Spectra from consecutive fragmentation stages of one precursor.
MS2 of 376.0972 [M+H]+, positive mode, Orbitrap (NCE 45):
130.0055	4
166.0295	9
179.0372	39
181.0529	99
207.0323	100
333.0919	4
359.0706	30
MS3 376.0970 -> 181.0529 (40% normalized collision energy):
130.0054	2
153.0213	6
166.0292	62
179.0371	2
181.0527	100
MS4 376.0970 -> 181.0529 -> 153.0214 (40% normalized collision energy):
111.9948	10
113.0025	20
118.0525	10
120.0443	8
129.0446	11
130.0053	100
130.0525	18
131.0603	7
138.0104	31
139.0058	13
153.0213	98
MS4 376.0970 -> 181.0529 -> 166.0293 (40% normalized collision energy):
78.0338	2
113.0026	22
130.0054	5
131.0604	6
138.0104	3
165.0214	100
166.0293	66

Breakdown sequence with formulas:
C17H16ClFN5O2+ -(C8H6FN3O2)-> C9H10ClN2+ -(C2H4)-> C7H6ClN2+
C17H16ClFN5O2+ -(C8H6FN3O2)-> C9H10ClN2+ -(CH3)-> C8H7ClN2+
So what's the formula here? C17H15ClFN5O2
Structure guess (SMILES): CCc1nc2ccc(Cl)cn2c1C(=O)Nc1ccc(F)c(NC(N)=O)c1
